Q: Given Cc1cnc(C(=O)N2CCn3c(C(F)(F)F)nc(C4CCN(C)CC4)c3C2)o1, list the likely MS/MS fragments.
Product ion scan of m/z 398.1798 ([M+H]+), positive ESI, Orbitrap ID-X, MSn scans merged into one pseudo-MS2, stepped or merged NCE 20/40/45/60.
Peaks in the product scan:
mass/charge	Relative (%)	ion
398.1794	80	C18H23F3N5O2+
396.1641	9
215.0791	21	C10H10F3N2+
153.0657	27	C7H9N2O2+
128.0341	9
98.0963	11	C6H12N+
70.0650	100	C4H8N+
42.0339	13	C2H4N+
